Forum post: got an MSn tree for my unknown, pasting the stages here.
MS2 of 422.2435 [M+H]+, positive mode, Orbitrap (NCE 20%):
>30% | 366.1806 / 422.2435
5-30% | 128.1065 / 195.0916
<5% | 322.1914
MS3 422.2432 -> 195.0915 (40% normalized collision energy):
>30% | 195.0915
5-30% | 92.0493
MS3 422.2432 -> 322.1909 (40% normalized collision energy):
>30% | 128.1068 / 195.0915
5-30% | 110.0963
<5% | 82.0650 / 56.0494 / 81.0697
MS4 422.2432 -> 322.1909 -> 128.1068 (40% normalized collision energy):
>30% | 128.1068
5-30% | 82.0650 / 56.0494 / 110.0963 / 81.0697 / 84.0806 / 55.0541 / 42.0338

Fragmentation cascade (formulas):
C25H32N3O3+ -(C12H21NO3)-> C13H11N2+
C25H32N3O3+ -(C5H8O2)-> C20H24N3O+ -(C13H10N2)-> C7H14NO+
formula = C25H31N3O3
smiles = CC(C)(C)OC(=O)N1CCC(C(CO)n2c(-c3ccccc3)nc3ccccc32)CC1
